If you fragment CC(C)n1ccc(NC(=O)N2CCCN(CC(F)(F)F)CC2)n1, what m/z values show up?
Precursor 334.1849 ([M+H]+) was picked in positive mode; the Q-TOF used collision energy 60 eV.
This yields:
BIG PEAKS [30-100%] at m/z 110.036 [C4H4N3O+].
MID-SIZE PEAKS [5-30%] at m/z 82.041 / 126.053 [C4H7F3N+].
SMALL PEAKS [0-5%] at m/z 112.038 [C3H5F3N+] / 140.069 [C5H9F3N+].
